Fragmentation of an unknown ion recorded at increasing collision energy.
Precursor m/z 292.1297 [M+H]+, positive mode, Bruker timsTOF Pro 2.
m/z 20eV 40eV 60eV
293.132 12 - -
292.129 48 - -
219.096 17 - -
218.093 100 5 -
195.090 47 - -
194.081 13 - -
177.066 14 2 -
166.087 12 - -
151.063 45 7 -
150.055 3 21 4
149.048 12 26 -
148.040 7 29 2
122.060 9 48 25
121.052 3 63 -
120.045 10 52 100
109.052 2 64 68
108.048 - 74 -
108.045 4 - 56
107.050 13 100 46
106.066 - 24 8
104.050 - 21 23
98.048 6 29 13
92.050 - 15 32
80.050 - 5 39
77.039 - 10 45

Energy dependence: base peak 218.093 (C11H12N3O2+) at low CE -> 120.045 (C7H6NO+) at high CE.
1. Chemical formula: C14H17N3O4
2. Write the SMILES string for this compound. c1cc(OCc2nc(C)no2)ccc1NC(=O)COCC
